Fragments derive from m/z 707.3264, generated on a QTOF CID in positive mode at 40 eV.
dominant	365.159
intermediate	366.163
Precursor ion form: [2M+Na]+
Determine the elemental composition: C18H22N4O3
Can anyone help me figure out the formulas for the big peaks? 365.159 C18H22N4NaO3+
